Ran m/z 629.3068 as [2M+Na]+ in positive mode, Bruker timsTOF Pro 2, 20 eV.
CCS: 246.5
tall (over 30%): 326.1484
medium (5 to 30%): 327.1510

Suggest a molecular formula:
C16H21N3O3
Fragment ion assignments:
326.1484 C16H21N3NaO3+
Total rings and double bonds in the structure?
8
Proposed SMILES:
Cn1nc(C(=O)N(CC(=O)O)CC(C)(C)C)c2ccccc21
Compound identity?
2-[N-(2,2-dimethylpropyl)-1-(1-methyl-1H-indazol-3-yl)formamido]acetic acid
